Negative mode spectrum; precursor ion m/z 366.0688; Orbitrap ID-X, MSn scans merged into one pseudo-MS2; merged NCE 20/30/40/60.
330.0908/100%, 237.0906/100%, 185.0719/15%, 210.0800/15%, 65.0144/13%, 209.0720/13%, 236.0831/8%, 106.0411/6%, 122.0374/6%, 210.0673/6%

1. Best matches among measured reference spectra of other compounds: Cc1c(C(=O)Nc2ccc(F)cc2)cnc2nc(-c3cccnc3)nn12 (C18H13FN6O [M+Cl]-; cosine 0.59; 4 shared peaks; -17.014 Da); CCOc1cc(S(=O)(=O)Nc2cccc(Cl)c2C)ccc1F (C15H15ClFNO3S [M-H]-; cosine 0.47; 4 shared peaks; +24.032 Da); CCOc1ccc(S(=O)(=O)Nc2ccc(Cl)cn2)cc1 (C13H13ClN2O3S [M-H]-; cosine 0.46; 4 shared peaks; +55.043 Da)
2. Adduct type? [M+Cl]-
3. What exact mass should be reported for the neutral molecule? 331.0991
4. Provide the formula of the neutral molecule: C16H17N3O3S
5. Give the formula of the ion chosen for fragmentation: C16H17ClN3O3S-
6. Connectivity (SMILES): CCOc1ccc(S(=O)(=O)Nc2ccn3nccc3c2)cc1C
